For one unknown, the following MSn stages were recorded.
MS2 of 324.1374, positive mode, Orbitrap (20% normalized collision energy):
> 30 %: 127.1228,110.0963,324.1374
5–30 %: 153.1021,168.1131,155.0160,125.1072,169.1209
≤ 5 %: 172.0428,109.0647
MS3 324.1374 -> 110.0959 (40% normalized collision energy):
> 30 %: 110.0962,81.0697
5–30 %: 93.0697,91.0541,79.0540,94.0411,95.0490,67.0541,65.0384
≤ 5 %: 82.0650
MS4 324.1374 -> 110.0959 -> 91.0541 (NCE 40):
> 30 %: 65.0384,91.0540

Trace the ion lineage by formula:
C15H22N3O3S+ -(C8H10N2O3S)-> C7H12N+ -(H5N)-> C7H7+
Precursor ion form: [M+H]+. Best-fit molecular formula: C15H21N3O3S. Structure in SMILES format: Cc1ccc(S(=O)(=O)NC(=O)NN2CC3CCCC3C2)cc1. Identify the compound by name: gliclazide.
